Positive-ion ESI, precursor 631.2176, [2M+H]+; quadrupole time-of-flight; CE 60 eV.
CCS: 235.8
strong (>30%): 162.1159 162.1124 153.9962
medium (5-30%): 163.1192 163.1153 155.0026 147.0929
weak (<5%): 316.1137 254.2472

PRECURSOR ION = C32H35N6O4S2+
FORMULA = C16H17N3O2S
SMILES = CCN1CCN(C(=O)c2cc(C(N)=O)cs2)c2ccccc21
